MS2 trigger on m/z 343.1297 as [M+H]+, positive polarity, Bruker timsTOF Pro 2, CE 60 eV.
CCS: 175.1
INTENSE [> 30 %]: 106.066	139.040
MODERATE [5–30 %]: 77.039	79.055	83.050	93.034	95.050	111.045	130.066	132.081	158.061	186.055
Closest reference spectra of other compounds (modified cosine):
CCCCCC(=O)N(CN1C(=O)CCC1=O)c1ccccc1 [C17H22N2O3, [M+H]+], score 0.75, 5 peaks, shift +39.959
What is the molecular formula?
C18H18N2O5
Which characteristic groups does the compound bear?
carboxylic acid, amide, lactam, benzene ring, furan
Write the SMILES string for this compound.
Cc1cc(CNC(=O)C2CC(=O)N(c3ccccc3)C2)oc1C(=O)O
